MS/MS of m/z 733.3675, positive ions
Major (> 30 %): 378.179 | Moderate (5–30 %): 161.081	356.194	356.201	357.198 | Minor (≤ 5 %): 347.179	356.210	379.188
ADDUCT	[2M+Na]+
NEUTRAL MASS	355.1896
FORMULA	C20H25N3O3
FRAGMENTS	378.179 C20H25N3NaO3+
INSTRUMENT	Bruker timsTOF Pro 2
COLLISION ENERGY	40 eV
CCS	265.5
